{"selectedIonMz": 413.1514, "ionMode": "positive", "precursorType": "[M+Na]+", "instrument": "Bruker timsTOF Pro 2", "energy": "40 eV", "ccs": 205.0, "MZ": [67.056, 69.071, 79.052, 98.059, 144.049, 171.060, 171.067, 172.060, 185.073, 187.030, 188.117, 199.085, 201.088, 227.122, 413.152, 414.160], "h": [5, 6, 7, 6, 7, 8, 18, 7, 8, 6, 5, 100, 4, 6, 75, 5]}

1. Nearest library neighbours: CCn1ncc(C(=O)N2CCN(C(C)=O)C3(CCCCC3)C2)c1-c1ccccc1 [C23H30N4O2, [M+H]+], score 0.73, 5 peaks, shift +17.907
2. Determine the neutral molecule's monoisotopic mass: 390.1613
3. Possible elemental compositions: C20H26N2O4S (+2.2 ppm), C18H29ClFN2O2P (-4.5 ppm), C13H26F3N4O4P (-5.6 ppm); 118 CHNOPSFCl formulas within 10 ppm
4. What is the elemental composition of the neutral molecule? C20H26N2O4S
5. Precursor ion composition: C20H26N2NaO4S+
6. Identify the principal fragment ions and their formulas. 199.085 C10H12N2NaO+, 185.073 C8H13N2OS+, 98.059 C5H8NO+
7. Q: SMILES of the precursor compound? CCCN(CC(=O)Nc1ccccc1C)S(=O)(=O)c1ccc(OCC)cc1
8. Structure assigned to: N-(2-methylphenyl)-2-(N-propyl-4-ethoxybenzenesulfonamido)acetamide
